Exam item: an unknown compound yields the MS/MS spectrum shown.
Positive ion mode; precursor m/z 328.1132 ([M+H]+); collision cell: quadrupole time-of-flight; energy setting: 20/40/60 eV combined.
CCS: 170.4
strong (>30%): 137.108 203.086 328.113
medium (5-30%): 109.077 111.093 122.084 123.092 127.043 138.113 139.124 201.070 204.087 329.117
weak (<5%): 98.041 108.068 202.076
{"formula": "C14H18FN3O3S", "smiles": "CCc1nn(C)c(CC)c1S(=O)(=O)Nc1cc(F)ccc1O", "name": "3,5-diethyl-N-(5-fluoro-2-hydroxyphenyl)-1-methyl-1H-pyrazole-4-sulfonamide"}
